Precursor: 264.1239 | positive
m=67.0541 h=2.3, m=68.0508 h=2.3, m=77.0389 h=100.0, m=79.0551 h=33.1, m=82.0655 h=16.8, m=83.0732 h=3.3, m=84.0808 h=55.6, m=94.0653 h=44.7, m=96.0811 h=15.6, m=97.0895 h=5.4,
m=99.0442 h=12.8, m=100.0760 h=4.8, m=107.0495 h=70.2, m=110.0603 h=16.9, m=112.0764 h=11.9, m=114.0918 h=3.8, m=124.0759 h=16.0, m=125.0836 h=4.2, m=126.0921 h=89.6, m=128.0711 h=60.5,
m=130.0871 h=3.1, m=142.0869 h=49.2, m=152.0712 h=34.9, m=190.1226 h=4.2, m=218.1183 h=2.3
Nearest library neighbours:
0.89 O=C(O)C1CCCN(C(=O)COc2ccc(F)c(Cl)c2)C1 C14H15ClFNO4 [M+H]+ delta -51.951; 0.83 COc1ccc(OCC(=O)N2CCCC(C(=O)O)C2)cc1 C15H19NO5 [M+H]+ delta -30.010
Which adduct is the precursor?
[M+H]+
Candidate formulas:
C15H13N5 (-1.8 ppm), C14H17NO4 (+3.3 ppm), C12H22FNS2 (-4.4 ppm), C12H14FN5O (-6.1 ppm), C15H18FNS (+8.5 ppm); 16 CHNOPSFCl formulas within 10 ppm
Composition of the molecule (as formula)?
C14H17NO4
Calculated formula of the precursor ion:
C14H18NO4+
Fragmentation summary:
126.0921 C7H12NO+, 107.0495 C7H7O+, 77.0389 C6H5+
Identify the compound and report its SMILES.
O=C(O)C1CCCN(C(=O)COc2ccccc2)C1
Which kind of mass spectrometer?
Bruker timsTOF Pro 2
Collision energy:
40 eV
